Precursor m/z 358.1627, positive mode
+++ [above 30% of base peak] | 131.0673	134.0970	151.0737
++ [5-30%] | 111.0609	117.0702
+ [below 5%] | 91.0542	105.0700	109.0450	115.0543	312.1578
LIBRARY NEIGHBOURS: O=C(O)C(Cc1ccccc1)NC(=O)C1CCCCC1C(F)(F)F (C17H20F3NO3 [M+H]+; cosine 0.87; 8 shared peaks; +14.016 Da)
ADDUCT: [M+H]+
NEUTRAL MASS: 357.1552
CANDIDATE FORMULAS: C14H28ClNO7 (0.0 ppm), C18H22F3NO3 (+0.7 ppm), C11H19F4N7O2 (+5.0 ppm), C10H24ClN7O5 (+7.5 ppm), C16H21F6NO (+7.5 ppm); 59 CHNOPSFCl formulas within 10 ppm
FORMULA: C18H22F3NO3
PRECURSOR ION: C18H23F3NO3+
FRAGMENTS: 151.0737 C7H10F3+, 134.0970 C9H12N+, 131.0673 C7H9F2+, 117.0702 C9H9+, 111.0609 C7H8F+, 109.0450 C7H6F+, 91.0542 C7H7+
RDBE: 7
SMILES: CC(CNC(=O)C1CCCC(C(F)(F)F)C1)(C(=O)O)c1ccccc1
INSTRUMENT: Bruker timsTOF Pro 2
COLLISION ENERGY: 40 eV
CCS: 176.8
